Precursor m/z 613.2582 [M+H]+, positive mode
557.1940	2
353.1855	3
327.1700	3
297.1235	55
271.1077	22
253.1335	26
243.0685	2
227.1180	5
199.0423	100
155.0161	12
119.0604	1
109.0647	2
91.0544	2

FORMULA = C32H40N2O8S
SMILES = Cc1ccc(S(=O)(=O)OCCOCCOCCOc2ccc(C=Cc3ccc(N(C)C(=O)OC(C)(C)C)cc3)cn2)cc1
INSTRUMENT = Orbitrap ID-X
COLLISION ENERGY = NCE 30
